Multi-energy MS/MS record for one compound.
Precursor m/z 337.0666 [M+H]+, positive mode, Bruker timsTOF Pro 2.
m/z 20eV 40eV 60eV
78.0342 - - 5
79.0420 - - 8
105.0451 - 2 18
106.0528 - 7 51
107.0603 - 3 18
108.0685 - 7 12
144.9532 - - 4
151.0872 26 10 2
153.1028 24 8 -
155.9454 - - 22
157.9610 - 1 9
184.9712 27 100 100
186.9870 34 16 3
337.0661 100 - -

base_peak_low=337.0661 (C14H18BrN4O+); base_peak_high=184.9712 (C6H6BrN2+)
What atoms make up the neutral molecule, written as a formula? C14H17BrN4O. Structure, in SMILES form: O1CCC(CNc2cncc(Br)c2)C1c1cnn(C)c1. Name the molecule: rac-5-bromo-N-{[(2R,3S)-2-(1-methyl-1H-pyrazol-4-yl)oxolan-3-yl]methyl}pyridin-3-amine.
